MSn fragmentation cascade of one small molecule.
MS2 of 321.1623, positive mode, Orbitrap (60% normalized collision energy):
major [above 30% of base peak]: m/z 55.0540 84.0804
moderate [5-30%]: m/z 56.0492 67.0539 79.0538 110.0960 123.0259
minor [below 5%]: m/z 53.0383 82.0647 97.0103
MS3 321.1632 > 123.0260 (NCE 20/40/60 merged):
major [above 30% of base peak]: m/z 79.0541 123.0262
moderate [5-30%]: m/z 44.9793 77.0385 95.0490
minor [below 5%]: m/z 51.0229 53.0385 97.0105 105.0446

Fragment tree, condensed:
C17H25N2O2S+ -(C10H18N2O2)-> C7H7S+
{"adduct": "[M+H]+", "formula": "C17H24N2O2S", "smiles": "O=C(NC1CC1c1ccsc1)N1CCC(OC2CCC2)CC1", "name": "rac-4-cyclobutoxy-N-[(1R,2S)-2-(thiophen-3-yl)cyclopropyl]piperidine-1-carboxamide"}
